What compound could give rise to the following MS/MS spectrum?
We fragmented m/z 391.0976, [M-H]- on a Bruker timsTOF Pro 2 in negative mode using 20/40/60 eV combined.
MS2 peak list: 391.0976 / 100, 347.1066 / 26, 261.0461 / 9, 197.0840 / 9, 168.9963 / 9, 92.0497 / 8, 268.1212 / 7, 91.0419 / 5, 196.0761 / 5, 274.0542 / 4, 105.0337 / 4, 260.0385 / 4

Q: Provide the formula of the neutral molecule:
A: C18H20N2O6S
Q: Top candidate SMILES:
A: O=S(=O)(Nc1cccc(C(=O)O)c1)c1cc(CCNC(C)=O)ccc1OC
